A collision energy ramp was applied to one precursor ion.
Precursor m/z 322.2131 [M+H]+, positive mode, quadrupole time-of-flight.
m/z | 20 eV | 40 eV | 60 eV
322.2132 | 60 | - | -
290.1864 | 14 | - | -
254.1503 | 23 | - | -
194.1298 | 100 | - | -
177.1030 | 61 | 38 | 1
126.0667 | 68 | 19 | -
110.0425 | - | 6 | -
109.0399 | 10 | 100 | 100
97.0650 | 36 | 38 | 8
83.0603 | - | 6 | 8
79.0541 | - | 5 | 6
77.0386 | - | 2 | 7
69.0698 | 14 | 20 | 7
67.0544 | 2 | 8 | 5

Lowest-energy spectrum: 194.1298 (C10H16N3O+) on top. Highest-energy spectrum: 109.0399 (C5H5N2O+) on top.
1. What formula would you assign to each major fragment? 290.1864 C16H24N3O2+; 254.1503 C12H20N3O3+; 194.1298 C10H16N3O+; 177.1030 C10H13N2O+; 126.0667 C5H8N3O+; 109.0399 C5H5N2O+; 97.0650 C6H9O+; 69.0698 C5H9+
2. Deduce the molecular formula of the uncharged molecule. C17H27N3O3
3. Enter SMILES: COCC1(NC(=O)c2cc(C)n(C(C)C3CC3)n2)CCOCC1
